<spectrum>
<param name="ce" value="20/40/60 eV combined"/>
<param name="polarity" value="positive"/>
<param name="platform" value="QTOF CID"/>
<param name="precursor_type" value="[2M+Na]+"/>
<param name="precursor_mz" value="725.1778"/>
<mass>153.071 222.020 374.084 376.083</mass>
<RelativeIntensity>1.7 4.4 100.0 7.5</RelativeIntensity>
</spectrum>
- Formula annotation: C17H18FNO4S
- What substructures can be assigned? methoxy; sulfonamide; benzene ring; aryl fluoride
- Please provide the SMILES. COc1ccc(C(C)NS(=O)(=O)c2ccc3c(c2)CCO3)cc1F
